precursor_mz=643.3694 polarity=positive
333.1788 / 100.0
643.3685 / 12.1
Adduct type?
[2M+Na]+
Anyone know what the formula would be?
C16H26N2O4
MS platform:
Bruker timsTOF Pro 2
Energy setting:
20 eV
Collision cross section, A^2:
254.1
